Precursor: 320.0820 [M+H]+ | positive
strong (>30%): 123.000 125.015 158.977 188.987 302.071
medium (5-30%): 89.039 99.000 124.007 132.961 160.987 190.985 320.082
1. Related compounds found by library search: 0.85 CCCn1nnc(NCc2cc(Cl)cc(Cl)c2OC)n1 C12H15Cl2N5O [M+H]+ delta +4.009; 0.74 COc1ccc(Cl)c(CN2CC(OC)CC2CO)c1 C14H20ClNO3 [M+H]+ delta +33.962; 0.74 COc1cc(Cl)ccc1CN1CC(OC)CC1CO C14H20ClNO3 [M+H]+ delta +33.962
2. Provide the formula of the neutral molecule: C14H19Cl2NO3
3. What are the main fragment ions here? 302.071 C14H18Cl2NO2+; 188.987 C8H7Cl2O+; 158.977 C7H5Cl2+; 132.961 C5H3Cl2+; 125.015 C7H6Cl+; 124.007 C7H5Cl+; 123.000 C7H4Cl+
4. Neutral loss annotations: H2O (water) to 302.071
5. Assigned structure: COc1c(Cl)cc(Cl)cc1CNCC1(O)CCOCC1
6. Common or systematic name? 4-({[(3,5-dichloro-2-methoxyphenyl)methyl]amino}methyl)oxan-4-ol
7. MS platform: Bruker timsTOF Pro 2
8. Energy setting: 20/40/60 eV combined
9. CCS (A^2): 174.5
